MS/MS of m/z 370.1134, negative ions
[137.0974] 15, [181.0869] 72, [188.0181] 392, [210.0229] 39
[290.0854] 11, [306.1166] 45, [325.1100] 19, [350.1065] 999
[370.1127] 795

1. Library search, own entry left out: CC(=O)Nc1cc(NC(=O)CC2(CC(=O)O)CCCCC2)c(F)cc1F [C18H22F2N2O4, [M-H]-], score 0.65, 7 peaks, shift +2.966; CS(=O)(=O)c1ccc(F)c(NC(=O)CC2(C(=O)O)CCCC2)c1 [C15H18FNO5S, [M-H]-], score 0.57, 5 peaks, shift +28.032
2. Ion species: [M-H]-
3. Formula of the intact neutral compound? C17H22FNO5S
4. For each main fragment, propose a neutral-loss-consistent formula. 350.1065 C17H20NO5S-; 306.1166 C16H20NO3S-; 210.0229 C9H8NO3S-; 181.0869 C10H13O3-
5. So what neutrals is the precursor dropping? FH (hydrogen fluoride) to 350.1065
6. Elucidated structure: CS(=O)(=O)c1ccc(F)c(NC(=O)CC2(CC(=O)O)CCCCC2)c1
7. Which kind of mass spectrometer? Bruker timsTOF Pro 2
8. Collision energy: 20 eV
9. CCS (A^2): 187.2
